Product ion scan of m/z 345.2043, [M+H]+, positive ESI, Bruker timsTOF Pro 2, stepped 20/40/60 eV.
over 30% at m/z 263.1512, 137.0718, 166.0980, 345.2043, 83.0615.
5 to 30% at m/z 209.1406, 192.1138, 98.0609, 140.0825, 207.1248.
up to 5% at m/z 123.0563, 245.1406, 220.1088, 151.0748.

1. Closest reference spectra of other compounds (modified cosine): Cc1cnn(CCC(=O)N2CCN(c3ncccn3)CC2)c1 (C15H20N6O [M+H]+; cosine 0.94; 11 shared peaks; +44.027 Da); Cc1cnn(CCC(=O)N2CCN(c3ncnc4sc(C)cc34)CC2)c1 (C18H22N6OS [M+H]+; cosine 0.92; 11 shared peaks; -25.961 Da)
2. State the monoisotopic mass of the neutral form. 344.1961
3. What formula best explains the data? C17H24N6O2
4. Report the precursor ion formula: C17H25N6O2+
5. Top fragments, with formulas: 263.1512 C13H19N4O2+; 209.1406 C10H17N4O+; 192.1138 C10H14N3O+; 166.0980 C8H12N3O+; 140.0825 C6H10N3O+; 137.0718 C7H9N2O+; 98.0609 C5H8NO+; 83.0615 C4H7N2+
6. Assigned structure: COc1cc(C)nc(N2CCN(C(=O)CCn3cc(C)cn3)CC2)n1
7. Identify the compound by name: 1-[4-(4-methoxy-6-methylpyrimidin-2-yl)piperazin-1-yl]-3-(4-methyl-1H-pyrazol-1-yl)propan-1-one
